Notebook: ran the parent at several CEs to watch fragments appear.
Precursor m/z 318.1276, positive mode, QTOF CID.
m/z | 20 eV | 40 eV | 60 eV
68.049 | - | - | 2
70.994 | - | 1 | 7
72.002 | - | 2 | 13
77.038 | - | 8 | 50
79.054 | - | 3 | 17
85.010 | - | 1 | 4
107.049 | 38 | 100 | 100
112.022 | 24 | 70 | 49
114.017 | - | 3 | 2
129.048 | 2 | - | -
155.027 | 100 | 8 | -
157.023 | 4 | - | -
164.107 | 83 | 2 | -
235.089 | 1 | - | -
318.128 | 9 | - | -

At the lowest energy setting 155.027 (C6H7N2OS+) is the base peak; at the highest, 107.049 (C7H7O+) is.
- What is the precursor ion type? [M+H]+
- From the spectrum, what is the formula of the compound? C16H19N3O2S
- Canonical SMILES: Cc1csc(CNC(=O)N(Cc2cccc(O)c2)C2CC2)n1
